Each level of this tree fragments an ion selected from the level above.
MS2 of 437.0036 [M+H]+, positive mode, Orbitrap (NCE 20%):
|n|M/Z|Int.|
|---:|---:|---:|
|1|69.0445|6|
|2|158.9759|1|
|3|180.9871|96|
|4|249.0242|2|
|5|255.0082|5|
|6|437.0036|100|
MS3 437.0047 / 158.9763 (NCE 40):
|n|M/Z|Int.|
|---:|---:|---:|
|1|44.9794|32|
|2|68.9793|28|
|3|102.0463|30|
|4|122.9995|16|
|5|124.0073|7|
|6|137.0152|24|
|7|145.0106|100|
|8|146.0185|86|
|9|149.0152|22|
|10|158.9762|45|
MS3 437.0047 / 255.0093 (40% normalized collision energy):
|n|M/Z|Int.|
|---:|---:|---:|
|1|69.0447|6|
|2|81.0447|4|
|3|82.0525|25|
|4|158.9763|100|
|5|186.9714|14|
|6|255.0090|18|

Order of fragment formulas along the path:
C20H16Cl3N2OS+, minus C13H11ClN2OS gives C7H5Cl2+
C20H16Cl3N2OS+, minus C9H7ClS gives C11H9Cl2N2O+
{"formula": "C20H15Cl3N2OS", "smiles": "Clc1ccc(C(Cn2ccnc2)OCc2csc3c(Cl)cccc23)c(Cl)c1", "name": "Sertaconazole"}
